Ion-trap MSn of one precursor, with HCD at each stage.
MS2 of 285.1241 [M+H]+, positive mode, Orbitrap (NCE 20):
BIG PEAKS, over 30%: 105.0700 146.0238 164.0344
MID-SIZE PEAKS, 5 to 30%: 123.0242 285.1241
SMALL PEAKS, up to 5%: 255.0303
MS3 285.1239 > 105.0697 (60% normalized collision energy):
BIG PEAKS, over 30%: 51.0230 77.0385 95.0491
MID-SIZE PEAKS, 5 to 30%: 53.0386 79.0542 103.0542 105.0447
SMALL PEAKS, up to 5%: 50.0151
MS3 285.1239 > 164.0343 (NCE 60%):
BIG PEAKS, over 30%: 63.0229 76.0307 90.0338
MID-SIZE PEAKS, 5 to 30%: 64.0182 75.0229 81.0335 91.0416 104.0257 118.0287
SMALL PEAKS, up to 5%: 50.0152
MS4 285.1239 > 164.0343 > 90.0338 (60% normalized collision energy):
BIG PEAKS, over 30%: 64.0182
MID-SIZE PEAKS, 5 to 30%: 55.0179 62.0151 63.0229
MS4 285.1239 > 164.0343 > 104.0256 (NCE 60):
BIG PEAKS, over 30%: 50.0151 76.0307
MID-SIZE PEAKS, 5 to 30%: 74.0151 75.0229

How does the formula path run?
C16H17N2O3+ -(C8H8N2O3)-> C8H9+
C16H17N2O3+ -(C8H11N)-> C8H6NO3+ -(C2H2O3)-> C6H4N+
C16H17N2O3+ -(C8H11N)-> C8H6NO3+ -(CH2NO2)-> C7H4O+
formula	C16H16N2O3
smiles	C(=O)(NCCc1ccccc1)c1cccc(C(=O)NO)c1
